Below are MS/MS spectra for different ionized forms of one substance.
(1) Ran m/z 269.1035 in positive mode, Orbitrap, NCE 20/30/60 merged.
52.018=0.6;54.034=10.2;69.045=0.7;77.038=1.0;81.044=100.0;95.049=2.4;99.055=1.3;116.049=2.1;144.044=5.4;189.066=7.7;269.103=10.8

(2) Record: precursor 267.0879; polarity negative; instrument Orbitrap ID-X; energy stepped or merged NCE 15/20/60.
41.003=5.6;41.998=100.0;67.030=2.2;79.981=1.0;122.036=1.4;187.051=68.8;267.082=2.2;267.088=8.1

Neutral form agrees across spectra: 268.0962 from 269.1035 as [M+H]+; 268.0952 from 267.0879 as [M-H]-.
Neutral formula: C14H12N4O2
Peak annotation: from the [M+H]+ precursor, 189.066 C10H9N2O2+, 144.044 C9H6NO+, 81.044 C4H5N2+, 54.034 C3H4N+
SMILES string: O=C(NCc1cnc[nH]1)c1cc(-c2ccccc2)no1
